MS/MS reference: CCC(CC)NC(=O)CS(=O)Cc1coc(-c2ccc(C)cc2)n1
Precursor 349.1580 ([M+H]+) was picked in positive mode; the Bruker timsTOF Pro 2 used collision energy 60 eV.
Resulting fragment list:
mz,intensity,formula
173.084,24,C11H11NO+
144.082,190,C10H10N+
143.074,23,C10H9N+
118.067,320,C5H12NS+
117.070,999,
115.055,691,
91.055,342,C7H7+
Collision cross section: 182.3
